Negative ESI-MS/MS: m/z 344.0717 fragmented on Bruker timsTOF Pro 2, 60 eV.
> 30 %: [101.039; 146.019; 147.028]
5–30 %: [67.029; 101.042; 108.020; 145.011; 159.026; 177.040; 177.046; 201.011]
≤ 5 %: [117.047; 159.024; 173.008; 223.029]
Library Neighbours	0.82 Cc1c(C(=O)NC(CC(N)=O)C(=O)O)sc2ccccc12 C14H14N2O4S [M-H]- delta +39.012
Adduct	[M-H]-
Candidate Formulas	C16H15N3O4S (+1.9 ppm), C10H18Cl2F5N3 (-2.4 ppm), C15H18Cl2FN3O (-6.1 ppm); 89 CHNOPSFCl formulas within 10 ppm
Formula	C16H15N3O4S
Smiles	COCc1c(C(=O)Nc2ccn(CC(=O)O)n2)sc2ccccc12
